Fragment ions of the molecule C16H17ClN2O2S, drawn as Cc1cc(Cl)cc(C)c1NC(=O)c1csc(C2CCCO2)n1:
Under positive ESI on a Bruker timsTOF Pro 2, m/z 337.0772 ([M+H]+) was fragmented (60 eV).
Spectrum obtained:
71.0500 100 C4H7O+
83.9906 9 C3H2NS+
103.0545 17 C8H7+
104.0629 15 C8H8+
111.9859 32 C4H2NOS+
123.0143 24 C6H5NS+
136.0221 19 C7H6NS+
139.0321 11 C6H7N2S+
154.0655 7
182.0279 30 C8H8NO2S+
186.0376 14
187.0461 21
213.0486 12 C12H9N2S+
214.0558 15 C12H10N2S+
221.0068 10
265.0785 10 C16H13N2S+
